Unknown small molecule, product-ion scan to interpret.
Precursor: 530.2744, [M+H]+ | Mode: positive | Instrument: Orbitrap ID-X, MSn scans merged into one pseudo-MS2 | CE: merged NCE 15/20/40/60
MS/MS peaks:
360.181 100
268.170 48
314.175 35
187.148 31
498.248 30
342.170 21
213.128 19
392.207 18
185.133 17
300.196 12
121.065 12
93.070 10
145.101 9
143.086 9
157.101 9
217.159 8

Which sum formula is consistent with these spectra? C29H39NO8. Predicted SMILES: OC(=O)CCC(C(=O)O)N1CC2=C(C1=O)C1(C)CCCC(C)(C)C1C(OC(=O)C=CC=CC=CC)C2OC.
